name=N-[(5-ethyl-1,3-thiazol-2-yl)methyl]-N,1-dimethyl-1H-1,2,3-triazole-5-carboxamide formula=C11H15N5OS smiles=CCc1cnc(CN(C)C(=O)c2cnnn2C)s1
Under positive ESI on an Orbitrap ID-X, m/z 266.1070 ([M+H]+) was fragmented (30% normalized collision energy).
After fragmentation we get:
strong (>30%): 126.0368
medium (5-30%): 82.0283 99.0259
weak (<5%): 65.0382 114.0368 141.0765 167.0637
